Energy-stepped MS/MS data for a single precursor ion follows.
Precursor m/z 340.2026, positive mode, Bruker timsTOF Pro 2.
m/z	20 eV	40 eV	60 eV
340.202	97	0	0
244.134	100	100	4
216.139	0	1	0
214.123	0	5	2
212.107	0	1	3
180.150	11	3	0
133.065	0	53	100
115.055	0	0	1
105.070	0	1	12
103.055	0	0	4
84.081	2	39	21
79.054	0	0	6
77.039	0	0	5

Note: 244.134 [C15H18NO2+] is the top peak at low CE, replaced by 133.065 [C9H9O+] once the energy is high.
Question: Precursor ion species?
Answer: [M+H]+
Question: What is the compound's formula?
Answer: C20H25N3O2
Question: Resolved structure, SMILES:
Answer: Cc1cc(C)n(CC2CCCN2C(=O)Cc2ccc3c(c2)CCO3)n1
Question: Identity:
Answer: 2-(2,3-dihydro-1-benzofuran-5-yl)-1-{2-[(3,5-dimethyl-1H-pyrazol-1-yl)methyl]pyrrolidin-1-yl}ethan-1-one
